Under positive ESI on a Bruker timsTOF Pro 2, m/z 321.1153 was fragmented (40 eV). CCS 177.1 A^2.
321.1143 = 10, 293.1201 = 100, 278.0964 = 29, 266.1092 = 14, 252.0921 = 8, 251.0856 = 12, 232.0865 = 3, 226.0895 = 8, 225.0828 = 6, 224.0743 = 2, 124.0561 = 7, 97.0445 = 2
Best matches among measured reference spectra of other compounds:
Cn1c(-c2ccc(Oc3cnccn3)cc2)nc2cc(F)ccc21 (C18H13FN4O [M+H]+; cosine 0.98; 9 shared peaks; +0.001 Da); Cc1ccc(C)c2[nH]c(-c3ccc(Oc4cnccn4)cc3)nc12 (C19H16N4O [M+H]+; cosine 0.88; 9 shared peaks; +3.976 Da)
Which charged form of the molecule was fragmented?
[M+H]+
Formula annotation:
C18H13FN4O
Exercise: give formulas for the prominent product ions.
293.1201 C17H14FN4+; 226.0895 C14H11FN2+; 225.0828 C14H10FN2+
Name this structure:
4-fluoro-1-methyl-2-[4-(pyrazin-2-yloxy)phenyl]-1H-1,3-benzodiazole
Enter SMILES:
Cn1c(-c2ccc(Oc3cnccn3)cc2)nc2c(F)cccc21
